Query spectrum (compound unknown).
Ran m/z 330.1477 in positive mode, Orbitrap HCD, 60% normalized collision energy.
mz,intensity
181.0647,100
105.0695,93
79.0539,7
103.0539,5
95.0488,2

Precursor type [M+H]+; M(neutral) = 330.1477 - 1.0073 = 329.1404 Da.
formula_candidates=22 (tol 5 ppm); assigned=C22H19NO2; error=-3.5 ppm; rdbe=14
Can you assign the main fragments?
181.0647 C13H9O+, loss of C9H11NO
105.0695 C8H9+, loss of C14H11NO2
103.0539 C8H7+, loss of C14H13NO2
79.0539 C6H7+, loss of C16H13NO2
Substructure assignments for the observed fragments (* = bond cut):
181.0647 *C1c2ccccc2Oc2ccccc21
105.0695 *C(C)c1ccccc1
103.0539 *C(C)c1ccccc1
79.0539 *c1ccccc1
Identified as N-(1-phenylethyl)-9H-xanthene-9-carboxamide (C22H19NO2); SMILES: CC(NC(=O)C1c2ccccc2Oc2ccccc21)c1ccccc1
